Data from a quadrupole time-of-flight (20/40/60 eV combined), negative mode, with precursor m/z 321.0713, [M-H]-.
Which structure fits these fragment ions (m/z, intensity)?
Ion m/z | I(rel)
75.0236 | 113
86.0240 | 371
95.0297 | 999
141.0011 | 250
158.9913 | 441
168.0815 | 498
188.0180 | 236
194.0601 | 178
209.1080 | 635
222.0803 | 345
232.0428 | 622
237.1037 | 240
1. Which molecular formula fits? C15H15FN2O3S
2. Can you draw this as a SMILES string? CN(CC(=O)Nc1ccccc1)S(=O)(=O)c1ccccc1F
